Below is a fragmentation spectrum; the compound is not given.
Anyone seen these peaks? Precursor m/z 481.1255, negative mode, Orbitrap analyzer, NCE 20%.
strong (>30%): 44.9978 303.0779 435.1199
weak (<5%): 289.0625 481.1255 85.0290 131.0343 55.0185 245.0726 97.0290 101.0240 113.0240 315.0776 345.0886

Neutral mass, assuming [M+HCOO]-: 481.1255 - 44.9982 = 436.1273 Da.
Candidates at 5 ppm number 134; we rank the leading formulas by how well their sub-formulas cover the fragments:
C21H28ClF3S2 0.0 ppm, 100%
C18H17N10O2P -0.1 ppm, 100%
C19H17ClN10O -0.5 ppm, 100%
C16H20N8O5S -1.0 ppm, 100%
C22H25ClO7 -3.6 ppm, 100%
Coverage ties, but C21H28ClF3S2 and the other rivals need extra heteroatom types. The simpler C22H25ClO7 is right (-3.6 ppm; RDBE 10).
What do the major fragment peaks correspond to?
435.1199 C22H24ClO7-, loss of formic acid from the adduct (CH2O2)
303.0779 C17H16ClO3-, loss of C6H10O6
The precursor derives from Ertugliflozin (C22H25ClO7), SMILES CCOc1ccc(Cc2cc(C34OCC(CO)(O3)C(O)C(O)C4O)ccc2Cl)cc1.
To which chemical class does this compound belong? Diphenylmethanes
